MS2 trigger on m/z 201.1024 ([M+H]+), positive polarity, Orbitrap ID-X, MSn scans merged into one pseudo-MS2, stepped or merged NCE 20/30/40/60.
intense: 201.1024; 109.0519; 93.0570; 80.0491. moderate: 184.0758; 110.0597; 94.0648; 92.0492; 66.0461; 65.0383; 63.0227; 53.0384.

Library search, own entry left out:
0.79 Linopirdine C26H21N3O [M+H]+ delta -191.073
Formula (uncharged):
C12H12N2O
Composition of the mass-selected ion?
C12H13N2O+
Which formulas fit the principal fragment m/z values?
109.0519 C6H7NO+, 93.0570 C6H7N+, 80.0491 C5H6N+
Top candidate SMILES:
Oc1ccccc1NCc1ccccn1
